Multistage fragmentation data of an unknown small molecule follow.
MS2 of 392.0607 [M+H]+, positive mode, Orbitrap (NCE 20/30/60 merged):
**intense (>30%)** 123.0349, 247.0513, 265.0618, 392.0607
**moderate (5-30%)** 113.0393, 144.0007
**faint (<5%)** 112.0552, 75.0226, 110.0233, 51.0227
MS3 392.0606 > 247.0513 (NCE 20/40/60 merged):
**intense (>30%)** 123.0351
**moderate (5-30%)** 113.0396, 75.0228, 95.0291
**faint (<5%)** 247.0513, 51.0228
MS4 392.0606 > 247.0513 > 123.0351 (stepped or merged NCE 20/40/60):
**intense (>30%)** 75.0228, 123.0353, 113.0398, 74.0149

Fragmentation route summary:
C18H13ClF2N3O3+ -(C6H5ClFN)-> C12H8FN2O3+
Question: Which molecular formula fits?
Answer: C18H12ClF2N3O3
Question: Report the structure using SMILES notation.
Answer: COc1cc(=O)n(-c2ccc(F)cc2)nc1C(=O)Nc1ccc(F)c(Cl)c1
